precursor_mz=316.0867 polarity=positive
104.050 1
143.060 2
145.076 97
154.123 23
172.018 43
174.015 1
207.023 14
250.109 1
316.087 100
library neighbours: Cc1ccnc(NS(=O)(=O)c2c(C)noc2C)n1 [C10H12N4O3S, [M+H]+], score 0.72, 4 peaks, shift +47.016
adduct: [M+H]+
candidate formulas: C14H13N5O2S (+1.4 ppm), C9H16F3N5S2 (-1.6 ppm), C16H14ClN3O2 (+6.2 ppm), C7H13F3N7O2P (-8.3 ppm); 57 CHNOPSFCl formulas within 10 ppm
formula: C14H13N5O2S
precursor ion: C14H14N5O2S+
fragments: 207.023 C9H7N2O2S+; 145.076 C9H9N2+
groups: sulfonamide; benzene ring; pyrazole; pyrimidine
smiles: Cc1ccnc(NS(=O)(=O)c2cnn(-c3ccccc3)c2)n1
instrument: Bruker timsTOF Pro 2
collision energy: 20 eV
ccs: 174.9
